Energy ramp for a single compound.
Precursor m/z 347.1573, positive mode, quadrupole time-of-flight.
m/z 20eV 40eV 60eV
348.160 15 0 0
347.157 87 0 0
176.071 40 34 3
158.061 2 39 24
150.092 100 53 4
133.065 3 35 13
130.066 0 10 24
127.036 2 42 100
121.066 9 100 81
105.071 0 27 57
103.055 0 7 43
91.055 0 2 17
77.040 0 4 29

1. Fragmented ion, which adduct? [M+H]+
2. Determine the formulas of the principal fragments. 176.071 C10H10NO2+, 127.036 C7H5F2+
3. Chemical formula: C19H20F2N2O2
4. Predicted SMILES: CC(Cc1c(F)cccc1F)NC(=O)N1CCc2ccc(O)cc2C1
